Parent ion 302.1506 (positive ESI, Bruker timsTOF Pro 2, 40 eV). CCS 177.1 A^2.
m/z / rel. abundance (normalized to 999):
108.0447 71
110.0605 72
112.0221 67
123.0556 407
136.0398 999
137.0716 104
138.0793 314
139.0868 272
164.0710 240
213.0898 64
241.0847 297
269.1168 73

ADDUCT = [M+H]+
NEUTRAL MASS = 301.1426
FORMULA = C16H19N3O3
NAME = 2-ethoxy-N-[(2-methoxypyridin-4-yl)methyl]-6-methylpyridine-3-carboxamide
SMILES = CCOc1nc(C)ccc1C(=O)NCc1ccnc(OC)c1
